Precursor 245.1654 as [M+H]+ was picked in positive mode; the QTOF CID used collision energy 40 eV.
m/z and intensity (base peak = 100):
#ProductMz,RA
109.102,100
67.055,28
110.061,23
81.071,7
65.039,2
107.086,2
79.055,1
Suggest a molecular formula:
C15H20N2O
Please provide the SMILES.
Cc1cnccc1NC(=O)C12CCCC1CCC2
